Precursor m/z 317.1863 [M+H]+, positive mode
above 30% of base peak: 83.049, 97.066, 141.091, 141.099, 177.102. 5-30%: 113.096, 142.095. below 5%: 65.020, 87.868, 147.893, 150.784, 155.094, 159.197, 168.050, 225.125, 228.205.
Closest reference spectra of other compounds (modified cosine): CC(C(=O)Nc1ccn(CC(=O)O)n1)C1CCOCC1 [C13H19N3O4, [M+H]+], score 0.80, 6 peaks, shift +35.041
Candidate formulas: C10H26ClFN6O2 (+0.1 ppm), C18H24N2O3 (+1.0 ppm), C15H28ClF3O (+3.0 ppm), C11H21FN8O2 (+5.9 ppm), C15H28N2O3S (-9.6 ppm); 24 CHNOPSFCl formulas within 10 ppm
Neutral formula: C18H24N2O3
Major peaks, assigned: 177.102 C10H13N2O+, 97.066 C6H9O+, 83.049 C5H7O+
Annotation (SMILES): CC(C(=O)Nc1cccc(NC(=O)C2CC2)c1)C1CCOCC1
Instrument: Bruker timsTOF Pro 2
Which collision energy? 20 eV
CCS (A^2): 193.3
